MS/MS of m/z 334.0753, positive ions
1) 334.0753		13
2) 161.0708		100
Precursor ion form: [M+H]+
Uncharged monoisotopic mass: 333.0680
What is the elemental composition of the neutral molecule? C16H13ClFN3O2
Determine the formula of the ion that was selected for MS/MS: C16H14ClFN3O2+
Write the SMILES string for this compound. Cn1nc(CNC(=O)c2ccc(F)cc2Cl)cc1-c1ccco1
Instrument: Orbitrap ID-X
Collision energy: NCE 20
